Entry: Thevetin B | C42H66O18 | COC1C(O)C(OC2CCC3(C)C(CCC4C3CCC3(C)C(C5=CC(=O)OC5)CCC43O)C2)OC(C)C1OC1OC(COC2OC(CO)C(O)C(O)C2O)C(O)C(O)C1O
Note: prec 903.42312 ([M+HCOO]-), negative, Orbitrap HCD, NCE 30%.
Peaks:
59.01350 34
71.01350 72
73.02898 23
89.02403 56
101.02404 100
113.02400 61
119.03462 37
125.02387 17
143.03455 19
161.04503 73
179.05541 29
221.06580 24
